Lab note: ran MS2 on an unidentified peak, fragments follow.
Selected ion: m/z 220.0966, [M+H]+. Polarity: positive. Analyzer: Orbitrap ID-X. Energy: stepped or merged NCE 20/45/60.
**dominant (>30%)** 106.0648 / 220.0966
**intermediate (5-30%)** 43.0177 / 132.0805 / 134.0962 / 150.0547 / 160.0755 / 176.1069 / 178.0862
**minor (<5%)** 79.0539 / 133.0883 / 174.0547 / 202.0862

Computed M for [M+H]+: 220.0966 - 1.0073 = 219.0893
Exam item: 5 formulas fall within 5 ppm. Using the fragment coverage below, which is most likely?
C10H15F2NS 0.0 ppm, 62%
C12H13NO3 -1.0 ppm, 100%
C7H14ClN5O +2.9 ppm, 10%
C6H14N5O2P +3.7 ppm, 45%
C7H13F4NO2 +4.9 ppm, 0%
Fragment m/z 150.0547 (C8H8NO2+) is derivable from C12H13NO3 only; C10H15F2NS lacks the atoms for it.
Result: C12H13NO3 explains the most MS/MS signal at -1.0 ppm, RDBE 7.
Fragment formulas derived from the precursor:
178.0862 C10H12NO2+, loss of ketene (C2H2O)
176.1069 C11H14NO+, loss of carbon dioxide (CO2)
160.0755 C10H10NO+, loss of C2H4O2
150.0547 C8H8NO2+, loss of C4H6O
134.0962 C9H12N+, loss of C3H2O3
133.0883 C9H11N+, loss of C3H3O3
132.0805 C9H10N+, loss of C3H4O3
106.0648 C7H8N+, loss of C5H6O3
43.0177 C2H3O+, loss of C10H11NO2
Pretty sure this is CC(=O)N1CCCc2cc(C(=O)O)ccc21 - formula checks out as C12H13NO3.
